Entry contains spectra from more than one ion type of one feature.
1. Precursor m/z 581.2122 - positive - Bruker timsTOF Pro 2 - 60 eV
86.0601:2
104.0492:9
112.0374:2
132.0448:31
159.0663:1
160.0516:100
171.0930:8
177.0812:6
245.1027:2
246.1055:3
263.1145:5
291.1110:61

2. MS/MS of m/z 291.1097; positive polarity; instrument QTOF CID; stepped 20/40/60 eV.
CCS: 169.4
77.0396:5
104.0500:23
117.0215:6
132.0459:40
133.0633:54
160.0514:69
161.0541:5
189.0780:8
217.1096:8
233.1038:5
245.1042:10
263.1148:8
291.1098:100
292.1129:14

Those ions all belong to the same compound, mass 290.1025 from 581.2122 as [2M+H]+, 290.1024 from 291.1097 as [M+H]+.
Give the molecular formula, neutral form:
C13H14N4O4
Determine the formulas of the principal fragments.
from the [M+H]+ precursor, 263.1148 C12H15N4O3+, 245.1042 C12H13N4O2+, 217.1096 C11H13N4O+, 189.0780 C9H9N4O+, 160.0514 C8H6N3O+
Enter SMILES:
Cn1nnc2cc(C(=O)NC3CCOC3C(=O)O)ccc21
Identity:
rac-(2R,3S)-3-(1-methyl-1H-1,2,3-benzotriazole-5-amido)oxolane-2-carboxylic acid
